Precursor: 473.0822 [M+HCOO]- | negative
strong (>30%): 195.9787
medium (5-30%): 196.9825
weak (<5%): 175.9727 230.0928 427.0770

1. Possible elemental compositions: C24H13F5O2 (+1.0 ppm), C17H16F3N4O4P (-5.0 ppm), C13H21F5N2O4S2 (-5.4 ppm), C18H16ClF3N4O3 (-5.4 ppm), C12H24F3N2O5PS2 (+5.5 ppm); 314 CHNOPSFCl formulas within 10 ppm
2. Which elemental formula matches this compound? C18H16ClF3N4O3
3. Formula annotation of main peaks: 195.9787 C6H2ClF3NO-
4. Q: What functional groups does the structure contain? amide; pyridine; trifluoromethyl; aryl chloride
5. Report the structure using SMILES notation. O=C(NCCOc1ncc(C(F)(F)F)cc1Cl)c1ccnc(NC(=O)C2CC2)c1
6. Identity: N-(2-{[3-chloro-5-(trifluoromethyl)pyridin-2-yl]oxy}ethyl)-2-cyclopropaneamidopyridine-4-carboxamide
7. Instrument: Bruker timsTOF Pro 2
8. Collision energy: stepped 20/40/60 eV
